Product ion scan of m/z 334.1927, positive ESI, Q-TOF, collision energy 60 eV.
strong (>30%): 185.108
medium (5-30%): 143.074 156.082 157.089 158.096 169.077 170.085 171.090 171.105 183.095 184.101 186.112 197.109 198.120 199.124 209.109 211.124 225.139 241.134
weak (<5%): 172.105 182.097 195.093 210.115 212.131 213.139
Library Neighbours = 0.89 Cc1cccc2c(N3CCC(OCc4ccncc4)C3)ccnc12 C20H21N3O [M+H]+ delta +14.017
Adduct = [M+H]+
Formula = C21H23N3O
Smiles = CCc1cc(N2CCC(OCc3ccncc3)C2)c2ccccc2n1
